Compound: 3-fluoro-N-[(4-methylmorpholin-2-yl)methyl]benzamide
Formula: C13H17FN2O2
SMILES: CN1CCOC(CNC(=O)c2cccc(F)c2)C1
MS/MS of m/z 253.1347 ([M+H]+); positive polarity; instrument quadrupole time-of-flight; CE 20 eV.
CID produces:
strong (>30%): 253.135 114.092 123.025
medium (5-30%): 136.056 100.076
weak (<5%): 86.097 112.076 235.125
